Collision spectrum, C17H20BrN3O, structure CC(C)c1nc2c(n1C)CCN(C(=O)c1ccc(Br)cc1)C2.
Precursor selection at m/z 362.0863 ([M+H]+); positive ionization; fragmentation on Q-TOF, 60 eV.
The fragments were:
- STRONG [above 30% of base peak]: 182.945 [C7H4BrO+]	154.950 [C6H4Br+]
- MEDIUM [5-30%]: 151.124 [C9H15N2+]	136.100 [C8H12N2+]	135.092 [C8H11N2+]
- WEAK [below 5%]: 121.076 [C7H9N2+]	147.092 [C9H11N2+]
